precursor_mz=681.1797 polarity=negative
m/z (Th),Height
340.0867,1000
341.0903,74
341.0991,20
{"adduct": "[2M-H]-", "formula": "C15H19NO6S", "precursor_ion": "C30H37N2O12S2-", "instrument": "Bruker timsTOF Pro 2", "collision_energy": "20 eV", "ccs": "237.1"}
